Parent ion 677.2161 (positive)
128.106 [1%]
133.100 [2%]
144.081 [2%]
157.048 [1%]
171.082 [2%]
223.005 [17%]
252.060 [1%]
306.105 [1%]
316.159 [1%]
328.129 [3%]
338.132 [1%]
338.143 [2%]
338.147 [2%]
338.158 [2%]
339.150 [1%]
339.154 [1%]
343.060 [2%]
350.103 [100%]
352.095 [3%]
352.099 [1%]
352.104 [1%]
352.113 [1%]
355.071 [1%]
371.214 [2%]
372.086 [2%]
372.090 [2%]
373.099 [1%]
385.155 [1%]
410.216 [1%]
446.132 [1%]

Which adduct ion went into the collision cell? [2M+Na]+. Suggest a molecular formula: C15H21NO5S. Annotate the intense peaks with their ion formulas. 350.103 C15H21NNaO5S+. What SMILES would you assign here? OC(=O)CN(CC(C)(C)C)C(=O)c1ccc(S(C)(=O)=O)cc1. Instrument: Bruker timsTOF Pro 2. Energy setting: 40 eV. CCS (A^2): 251.5.
